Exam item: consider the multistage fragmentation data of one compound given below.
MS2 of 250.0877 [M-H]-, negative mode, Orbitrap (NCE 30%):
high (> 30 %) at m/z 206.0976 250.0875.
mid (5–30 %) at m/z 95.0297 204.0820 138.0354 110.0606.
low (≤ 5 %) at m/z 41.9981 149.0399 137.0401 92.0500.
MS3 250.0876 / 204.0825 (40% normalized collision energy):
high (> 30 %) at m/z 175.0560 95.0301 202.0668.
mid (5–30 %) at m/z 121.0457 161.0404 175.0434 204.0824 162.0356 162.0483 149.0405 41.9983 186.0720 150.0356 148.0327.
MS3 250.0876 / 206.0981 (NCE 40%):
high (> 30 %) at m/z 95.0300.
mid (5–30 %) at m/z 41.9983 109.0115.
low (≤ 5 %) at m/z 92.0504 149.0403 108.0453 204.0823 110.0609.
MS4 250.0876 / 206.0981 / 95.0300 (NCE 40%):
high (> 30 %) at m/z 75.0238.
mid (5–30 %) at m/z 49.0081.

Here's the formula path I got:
C13H13FNO3-, minus CH2O2 gives C12H11FNO-
C13H13FNO3-, minus CO2 gives C12H13FNO-, minus C6H9NO gives C6H4F-
Neutral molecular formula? C13H14FNO3
Best-matching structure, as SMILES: O=C(O)C1CCN(C(=O)c2ccc(F)cc2)CC1
